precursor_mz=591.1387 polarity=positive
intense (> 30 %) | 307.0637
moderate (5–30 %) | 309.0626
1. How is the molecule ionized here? [2M+Na]+
2. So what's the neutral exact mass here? 284.0743
3. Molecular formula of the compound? C11H13FN4O2S
4. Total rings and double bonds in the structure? 7
5. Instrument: Bruker timsTOF Pro 2
6. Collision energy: 20 eV
7. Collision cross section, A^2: 232.1
